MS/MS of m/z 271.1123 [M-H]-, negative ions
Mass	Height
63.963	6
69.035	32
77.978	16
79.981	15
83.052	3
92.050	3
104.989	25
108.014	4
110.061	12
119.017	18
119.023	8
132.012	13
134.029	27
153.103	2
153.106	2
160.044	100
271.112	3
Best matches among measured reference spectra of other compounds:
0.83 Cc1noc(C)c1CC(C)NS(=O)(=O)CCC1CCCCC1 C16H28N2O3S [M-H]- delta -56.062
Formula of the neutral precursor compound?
C12H20N2O3S
Top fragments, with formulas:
160.044 C6H10NO2S-, 134.029 C4H8NO2S-, 132.012 C4H6NO2S-, 119.017 C4H7O2S-, 110.061 C6H8NO-, 104.989 C2H3NO2S-, 79.981 H2NO2S-, 77.978 CH2O2S-
Tentative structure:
Cc1noc(C)c1CC(C)NS(=O)(=O)C1CCC1
Instrument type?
Bruker timsTOF Pro 2
CE:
40 eV
CCS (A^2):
161.2
